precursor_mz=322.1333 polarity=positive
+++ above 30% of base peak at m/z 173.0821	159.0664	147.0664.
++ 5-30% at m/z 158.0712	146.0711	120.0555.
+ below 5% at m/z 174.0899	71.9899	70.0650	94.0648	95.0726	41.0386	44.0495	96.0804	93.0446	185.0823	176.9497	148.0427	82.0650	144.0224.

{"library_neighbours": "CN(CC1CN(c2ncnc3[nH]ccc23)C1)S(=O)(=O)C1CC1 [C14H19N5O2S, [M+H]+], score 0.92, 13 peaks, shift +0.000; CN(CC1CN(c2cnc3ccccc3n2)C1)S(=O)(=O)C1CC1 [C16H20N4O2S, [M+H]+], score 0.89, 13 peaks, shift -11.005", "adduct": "[M+H]+", "neutral_mass": "321.1259", "formula": "C14H19N5O2S", "fragments": "173.0821 C9H9N4+; 159.0664 C8H7N4+; 147.0664 C7H7N4+", "instrument": "Orbitrap ID-X", "collision_energy": "60% (normalized)"}
